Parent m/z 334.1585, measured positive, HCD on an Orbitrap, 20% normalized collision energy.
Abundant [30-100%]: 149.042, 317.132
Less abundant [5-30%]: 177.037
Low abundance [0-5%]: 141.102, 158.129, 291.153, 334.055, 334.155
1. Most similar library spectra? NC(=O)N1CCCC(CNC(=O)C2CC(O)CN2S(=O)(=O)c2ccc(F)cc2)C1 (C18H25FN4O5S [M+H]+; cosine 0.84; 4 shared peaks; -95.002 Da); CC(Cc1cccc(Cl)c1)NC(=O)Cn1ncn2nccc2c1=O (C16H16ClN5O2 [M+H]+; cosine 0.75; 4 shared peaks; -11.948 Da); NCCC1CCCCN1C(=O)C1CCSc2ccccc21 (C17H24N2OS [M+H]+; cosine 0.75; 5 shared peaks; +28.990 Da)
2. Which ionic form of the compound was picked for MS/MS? [M+H]+
3. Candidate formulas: C17H23N3O2S (+0.4 ppm), C10H23N9S2 (-1.7 ppm), C14H27ClF3NS (+2.2 ppm); 23 CHNOPSFCl formulas within 5 ppm
4. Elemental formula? C17H23N3O2S
5. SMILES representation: NC(=O)NCC1CCCN(C(=O)C2CCSc3ccccc32)C1
